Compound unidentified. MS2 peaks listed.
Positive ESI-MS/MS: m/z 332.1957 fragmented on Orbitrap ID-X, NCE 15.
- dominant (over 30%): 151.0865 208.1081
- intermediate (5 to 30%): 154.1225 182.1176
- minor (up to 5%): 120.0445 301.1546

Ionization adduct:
[M+H]+
What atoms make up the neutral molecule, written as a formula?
C18H25N3O3
SMILES:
CNC(=O)c1ccc(NC(=O)CNC(=O)CCC2CCCC2)cc1
